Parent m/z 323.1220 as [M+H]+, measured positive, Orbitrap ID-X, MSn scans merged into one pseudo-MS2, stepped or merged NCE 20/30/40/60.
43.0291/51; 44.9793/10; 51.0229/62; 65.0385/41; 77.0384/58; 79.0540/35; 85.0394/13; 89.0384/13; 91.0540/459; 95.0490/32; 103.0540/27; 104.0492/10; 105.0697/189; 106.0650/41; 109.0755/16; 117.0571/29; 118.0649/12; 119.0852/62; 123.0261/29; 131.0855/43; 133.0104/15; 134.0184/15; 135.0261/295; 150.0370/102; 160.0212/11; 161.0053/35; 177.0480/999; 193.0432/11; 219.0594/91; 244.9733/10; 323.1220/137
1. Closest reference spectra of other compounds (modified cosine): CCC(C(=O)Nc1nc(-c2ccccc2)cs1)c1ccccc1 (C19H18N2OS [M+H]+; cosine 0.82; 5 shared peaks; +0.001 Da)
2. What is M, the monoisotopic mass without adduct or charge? 322.1140
3. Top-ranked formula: C19H18N2OS
4. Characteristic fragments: 91.0540 = benzyl/tropylium, 77.0384 = phenyl
5. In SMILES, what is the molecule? CC(CC=NNC(=O)c1csc2ccccc12)c1ccccc1
